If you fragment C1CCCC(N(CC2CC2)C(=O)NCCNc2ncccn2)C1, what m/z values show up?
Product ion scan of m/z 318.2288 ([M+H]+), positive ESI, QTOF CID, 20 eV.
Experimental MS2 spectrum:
98.061 ... 6 C5H8NO+ | 122.072 ... 3 C6H8N3+ | 154.160 ... 58 C10H20N+ | 165.078 ... 100 C7H9N4O+ | 180.139 ... 7 C11H18NO+ | 318.230 ... 5 C17H28N5O+
